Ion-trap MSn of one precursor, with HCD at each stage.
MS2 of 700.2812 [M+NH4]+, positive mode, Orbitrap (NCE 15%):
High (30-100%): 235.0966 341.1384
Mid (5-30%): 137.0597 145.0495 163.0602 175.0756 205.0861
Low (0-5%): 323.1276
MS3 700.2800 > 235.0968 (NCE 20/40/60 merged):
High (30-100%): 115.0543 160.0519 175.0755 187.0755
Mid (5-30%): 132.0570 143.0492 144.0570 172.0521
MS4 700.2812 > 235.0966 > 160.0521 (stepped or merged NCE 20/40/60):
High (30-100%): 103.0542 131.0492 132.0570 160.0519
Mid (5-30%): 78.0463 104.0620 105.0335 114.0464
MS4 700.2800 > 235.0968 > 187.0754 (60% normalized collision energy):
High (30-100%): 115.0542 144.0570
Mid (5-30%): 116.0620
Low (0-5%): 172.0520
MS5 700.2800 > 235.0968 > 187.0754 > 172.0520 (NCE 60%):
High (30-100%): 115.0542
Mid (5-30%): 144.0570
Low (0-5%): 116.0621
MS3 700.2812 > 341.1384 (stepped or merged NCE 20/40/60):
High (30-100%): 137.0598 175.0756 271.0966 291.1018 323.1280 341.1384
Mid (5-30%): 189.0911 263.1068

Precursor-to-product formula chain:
C32H46NO16+ -(C19H31NO12)-> C13H15O4+ -(C3H7O2)-> C10H8O2+
C32H46NO16+ -(C19H31NO12)-> C13H15O4+ -(CH4O2)-> C12H11O2+ -(CH3)-> C11H8O2+
C32H46NO16+ -(C12H25NO11)-> C20H21O5+
1. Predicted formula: C32H42O16
2. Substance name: Pinoresinol diglucoside
3. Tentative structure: COc1cc(C2OCC3C(c4ccc(OC5OC(CO)C(O)C(O)C5O)c(OC)c4)OCC23)ccc1OC1OC(CO)C(O)C(O)C1O
4. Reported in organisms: Eucommia ulmoides, Sedum sarmentosum, among others
